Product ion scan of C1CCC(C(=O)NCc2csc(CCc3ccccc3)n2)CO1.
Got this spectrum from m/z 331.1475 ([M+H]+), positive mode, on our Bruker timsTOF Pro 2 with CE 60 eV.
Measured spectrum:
67.0546 [195], 70.9953 [999], 91.0545 [504], 105.0700 [242], 115.0543 [170], 128.0623 [300], 132.0812 [404], 161.0423 [264]
167.0740 [107], 168.0814 [794], 187.0454 [219], 202.0686 [627]
CCS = 177.5
